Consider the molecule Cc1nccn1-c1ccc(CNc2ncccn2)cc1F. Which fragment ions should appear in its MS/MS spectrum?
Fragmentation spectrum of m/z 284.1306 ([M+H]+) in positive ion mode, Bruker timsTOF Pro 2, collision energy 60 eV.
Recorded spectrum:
79.030:38; 81.045:263; 96.037:37; 101.039:105;
107.030:120; 108.037:109; 109.045:167; 121.045:71;
122.053:195; 128.050:90; 130.065:29; 148.056:999;
169.077:21; 175.067:129; 189.083:27; 190.091:202
Ion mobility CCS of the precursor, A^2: 170.0
